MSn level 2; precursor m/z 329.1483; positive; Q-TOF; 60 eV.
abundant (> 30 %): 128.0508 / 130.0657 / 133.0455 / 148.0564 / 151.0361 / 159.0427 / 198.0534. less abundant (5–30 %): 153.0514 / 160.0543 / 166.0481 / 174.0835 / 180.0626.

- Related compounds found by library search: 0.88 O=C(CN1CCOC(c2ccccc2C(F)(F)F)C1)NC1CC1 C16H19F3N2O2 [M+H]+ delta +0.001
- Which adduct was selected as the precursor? [M+H]+
- Candidate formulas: C16H19F3N2O2 (+3.5 ppm), C11H20ClF3N6 (+6.1 ppm), C15H27ClF2OS (-8.8 ppm); 49 CHNOPSFCl formulas within 10 ppm
- Empirical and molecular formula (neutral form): C16H19F3N2O2
- What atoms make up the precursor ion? C16H20F3N2O2+
- Which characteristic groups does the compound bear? amide; tertiary amine; benzene ring; morpholine; trifluoromethyl
- Compound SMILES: C=CCNC(=O)CN1CCOC(c2ccccc2C(F)(F)F)C1
- Compound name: N-(prop-2-en-1-yl)-2-{2-[2-(trifluoromethyl)phenyl]morpholin-4-yl}acetamide
